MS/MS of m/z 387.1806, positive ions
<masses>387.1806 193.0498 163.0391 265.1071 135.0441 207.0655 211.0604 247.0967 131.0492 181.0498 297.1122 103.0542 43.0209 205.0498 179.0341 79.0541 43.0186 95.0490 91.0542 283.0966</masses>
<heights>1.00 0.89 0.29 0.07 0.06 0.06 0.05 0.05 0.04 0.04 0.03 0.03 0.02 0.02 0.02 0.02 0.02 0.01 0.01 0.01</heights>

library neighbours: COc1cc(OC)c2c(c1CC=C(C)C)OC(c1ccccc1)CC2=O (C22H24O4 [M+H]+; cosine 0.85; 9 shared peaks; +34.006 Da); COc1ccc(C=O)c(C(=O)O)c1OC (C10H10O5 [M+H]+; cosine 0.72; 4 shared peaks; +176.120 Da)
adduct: [M+H]+
formula: C22H26O6
smiles: COc1cc(OC)c2c(c1CC(O)C(C)(C)O)OC(c1ccccc1)CC2=O
instrument: Orbitrap ID-X
collision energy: stepped or merged NCE 20/45/60
